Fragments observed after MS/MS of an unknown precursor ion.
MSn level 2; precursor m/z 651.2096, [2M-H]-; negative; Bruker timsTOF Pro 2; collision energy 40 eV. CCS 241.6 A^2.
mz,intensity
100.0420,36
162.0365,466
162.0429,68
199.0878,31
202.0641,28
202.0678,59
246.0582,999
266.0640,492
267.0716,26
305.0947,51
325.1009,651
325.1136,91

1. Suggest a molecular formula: C15H16F2N2O4
2. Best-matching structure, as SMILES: CC(=O)NC(CC(=O)NC1(C(=O)O)CC1)c1c(F)cccc1F
